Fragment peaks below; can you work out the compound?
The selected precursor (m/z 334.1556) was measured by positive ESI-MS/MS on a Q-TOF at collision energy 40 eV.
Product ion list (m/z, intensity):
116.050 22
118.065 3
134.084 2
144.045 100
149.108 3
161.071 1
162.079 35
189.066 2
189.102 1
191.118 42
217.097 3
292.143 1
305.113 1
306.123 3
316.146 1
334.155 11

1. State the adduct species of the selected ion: [M+H]+
2. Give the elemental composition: C20H19N3O2
3. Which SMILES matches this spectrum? CCN1C(=O)CCc2cc(NC(=O)c3cccc4cc[nH]c34)ccc21
4. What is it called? N-(1-ethyl-2-oxo-1,2,3,4-tetrahydroquinolin-6-yl)-1H-indole-7-carboxamide
